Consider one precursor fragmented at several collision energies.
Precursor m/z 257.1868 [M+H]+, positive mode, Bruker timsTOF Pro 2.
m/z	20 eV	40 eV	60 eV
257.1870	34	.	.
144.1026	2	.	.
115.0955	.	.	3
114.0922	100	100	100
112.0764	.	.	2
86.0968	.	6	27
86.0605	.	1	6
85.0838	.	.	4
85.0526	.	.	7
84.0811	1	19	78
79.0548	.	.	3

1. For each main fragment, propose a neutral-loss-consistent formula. 114.0922 C6H12NO+, 86.0968 C5H12N+, 84.0811 C5H10N+
2. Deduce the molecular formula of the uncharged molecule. C13H24N2O3
3. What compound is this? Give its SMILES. OCCC1(CNC(=O)C2COCCN2CC)CC1
